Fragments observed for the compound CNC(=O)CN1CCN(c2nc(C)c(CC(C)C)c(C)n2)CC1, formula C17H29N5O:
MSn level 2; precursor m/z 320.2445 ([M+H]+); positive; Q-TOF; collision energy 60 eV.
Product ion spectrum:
-----
(94.066;4) (C6H8N+)
(121.077;5) (C7H9N2+)
(122.084;6) (C7H10N2+)
(136.088;4) (C7H10N3+)
(137.096;9)
(149.095;4)
(160.087;6) (C9H10N3+)
(161.096;11)
(162.103;100) (C9H12N3+)
(163.111;65)
(180.150;3) (C10H18N3+)
(188.119;34) (C11H14N3+)
(189.126;23)
(192.150;4) (C11H18N3+)
(206.166;15) (C12H20N3+)
(232.182;7) (C14H22N3+)
-----
CCS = 187.5
